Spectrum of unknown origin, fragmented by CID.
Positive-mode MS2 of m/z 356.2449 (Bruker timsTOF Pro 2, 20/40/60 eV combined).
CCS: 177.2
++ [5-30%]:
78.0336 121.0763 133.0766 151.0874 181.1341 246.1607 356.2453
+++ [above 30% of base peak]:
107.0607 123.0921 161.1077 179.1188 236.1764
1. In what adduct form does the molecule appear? [M+H]+
2. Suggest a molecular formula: C20H29N5O
3. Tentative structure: n1c(C)c(C2OCCC2NC2CCN(c3ccccn3)CC2)c(C)n1C
